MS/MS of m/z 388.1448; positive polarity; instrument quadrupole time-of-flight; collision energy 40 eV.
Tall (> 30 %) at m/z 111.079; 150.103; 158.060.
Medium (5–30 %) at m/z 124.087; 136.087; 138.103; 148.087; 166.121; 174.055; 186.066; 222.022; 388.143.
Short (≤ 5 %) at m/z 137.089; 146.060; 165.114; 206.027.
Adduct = [M+H]+
Formula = C18H21N5O3S
Rdbe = 11
Smiles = CCc1nc2n(n1)CC(NS(=O)(=O)c1ccc(-c3coc(C)n3)cc1)CC2
